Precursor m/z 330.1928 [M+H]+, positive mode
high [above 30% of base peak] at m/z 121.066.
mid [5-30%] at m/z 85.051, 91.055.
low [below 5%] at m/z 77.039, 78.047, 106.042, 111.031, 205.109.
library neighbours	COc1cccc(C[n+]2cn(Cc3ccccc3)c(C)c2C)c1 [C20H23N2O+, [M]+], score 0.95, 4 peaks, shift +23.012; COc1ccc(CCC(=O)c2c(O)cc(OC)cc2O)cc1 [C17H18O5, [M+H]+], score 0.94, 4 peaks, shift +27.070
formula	C17H23N5O2
smiles	COc1cccc(CNC(=O)Nc2ncn(C3CCCCC3)n2)c1
instrument	Bruker timsTOF Pro 2
collision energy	40 eV
ccs	186.7
